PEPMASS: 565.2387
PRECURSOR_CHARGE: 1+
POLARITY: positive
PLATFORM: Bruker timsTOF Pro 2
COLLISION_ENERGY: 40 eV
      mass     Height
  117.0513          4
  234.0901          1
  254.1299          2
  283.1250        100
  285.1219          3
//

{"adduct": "[2M+H]+", "formula": "C17H15FN2O", "groups": "amide, nitrile, benzene ring, aryl fluoride", "smiles": "c1(C#N)cccc(CN(C)C(=O)Cc2ccc(F)cc2)c1"}
